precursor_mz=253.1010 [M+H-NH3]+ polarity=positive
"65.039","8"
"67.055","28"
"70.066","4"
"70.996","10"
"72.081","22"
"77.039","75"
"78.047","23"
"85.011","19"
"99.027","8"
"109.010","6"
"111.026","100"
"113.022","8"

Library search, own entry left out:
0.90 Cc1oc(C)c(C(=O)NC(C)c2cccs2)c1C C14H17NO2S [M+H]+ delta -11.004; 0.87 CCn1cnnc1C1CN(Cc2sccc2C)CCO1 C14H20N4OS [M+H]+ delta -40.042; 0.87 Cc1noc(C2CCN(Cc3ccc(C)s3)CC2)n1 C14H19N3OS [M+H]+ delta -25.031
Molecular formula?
C12H19N3O2S
What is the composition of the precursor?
C12H17N2O2S+
Structure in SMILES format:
CC(C)(CNC(=O)NCCc1cccs1)C(N)=O
Instrument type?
Bruker timsTOF Pro 2
CE:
60 eV
Collision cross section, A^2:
152.1
